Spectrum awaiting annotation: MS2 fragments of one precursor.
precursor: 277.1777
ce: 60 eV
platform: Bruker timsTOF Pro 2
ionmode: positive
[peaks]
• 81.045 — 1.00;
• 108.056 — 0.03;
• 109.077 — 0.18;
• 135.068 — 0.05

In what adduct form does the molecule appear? [M+H]+
Identify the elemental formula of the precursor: C13H21N6O+
Determine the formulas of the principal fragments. 135.068 C6H7N4+, 109.077 C6H9N2+, 108.056 C5H6N3+, 81.045 C4H5N2+
Based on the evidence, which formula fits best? C13H20N6O
Sum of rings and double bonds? 7
functional_groups: methoxy; tertiary amine; pyrrolidine; pyrazole
Structure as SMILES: c1cc(CN2CC(OC)CC2c2ncn[nH]2)n(CC)n1
Which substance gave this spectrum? 5-[(2S,4R)-1-[(1-ethyl-1H-pyrazol-5-yl)methyl]-4-methoxypyrrolidin-2-yl]-1H-1,2,4-triazole
